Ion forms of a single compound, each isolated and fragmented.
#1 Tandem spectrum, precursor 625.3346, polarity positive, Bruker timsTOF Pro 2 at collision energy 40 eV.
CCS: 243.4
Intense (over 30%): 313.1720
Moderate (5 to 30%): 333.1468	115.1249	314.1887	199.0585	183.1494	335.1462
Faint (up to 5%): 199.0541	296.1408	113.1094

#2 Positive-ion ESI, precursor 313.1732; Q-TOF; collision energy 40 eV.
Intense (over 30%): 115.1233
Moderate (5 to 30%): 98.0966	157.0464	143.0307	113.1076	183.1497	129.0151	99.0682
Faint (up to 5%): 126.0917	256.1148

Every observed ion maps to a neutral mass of 312.1637 from 625.3346 as [2M+H]+, 312.1659 from 313.1732 as [M+H]+.
Formula: C16H22F2N2O2
Fragments: from the [M+H]+ precursor, 157.0464 C8H7F2O+; 143.0307 C7H5F2O+; 115.1233 C6H15N2+; 113.1076 C6H13N2+; 98.0966 C6H12N+
Smiles: CC1CN(C(=O)CCCOc2ccc(F)cc2F)CC(C)N1
